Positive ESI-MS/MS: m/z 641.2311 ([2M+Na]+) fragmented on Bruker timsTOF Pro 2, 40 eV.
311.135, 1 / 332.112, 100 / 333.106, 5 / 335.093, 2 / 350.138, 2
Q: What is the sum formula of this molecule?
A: C15H19NO6
Q: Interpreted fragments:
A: 332.112 C15H19NNaO6+
